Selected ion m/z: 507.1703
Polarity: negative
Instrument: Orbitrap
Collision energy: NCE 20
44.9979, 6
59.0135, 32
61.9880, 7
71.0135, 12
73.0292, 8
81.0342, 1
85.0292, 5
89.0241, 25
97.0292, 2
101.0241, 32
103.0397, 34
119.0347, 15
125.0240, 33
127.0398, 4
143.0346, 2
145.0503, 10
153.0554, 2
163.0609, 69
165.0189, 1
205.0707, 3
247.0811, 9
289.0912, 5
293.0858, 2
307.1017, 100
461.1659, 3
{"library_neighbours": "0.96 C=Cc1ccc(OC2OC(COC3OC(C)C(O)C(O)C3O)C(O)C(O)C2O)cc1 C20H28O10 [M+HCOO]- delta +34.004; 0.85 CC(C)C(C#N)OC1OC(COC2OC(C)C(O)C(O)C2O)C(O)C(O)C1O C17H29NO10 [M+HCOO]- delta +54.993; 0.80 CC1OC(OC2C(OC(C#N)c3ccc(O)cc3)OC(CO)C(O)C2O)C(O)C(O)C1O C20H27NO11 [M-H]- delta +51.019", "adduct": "[M+HCOO]-", "candidate_formulas": "C25H32ClO4P (-1.2 ppm), C10H24F6N10O2S (+2.7 ppm), C16H34N2O9S2 (+3.3 ppm), C20H30O12 (-3.5 ppm); 130 CHNOPSFCl formulas within 5 ppm", "formula": "C20H30O12", "fragments": "307.1017 C12H19O9-, 163.0609 C6H11O5-, 125.0240 C6H5O3-, 103.0397 C4H7O3-, 101.0241 C4H5O3-", "diagnostic_ions": "59.0135 = acetate or sugar cross-ring ion", "class": "Organic oxygen compounds > Organooxygen compounds > Carbohydrates and carbohydrate conjugates", "groups": "alcohol, methoxy, glycoside, benzene ring", "smiles": "COc1ccc(OC2OC(COC3OC(C)C(O)C(O)C3O)C(O)C(O)C2O)cc1OC"}
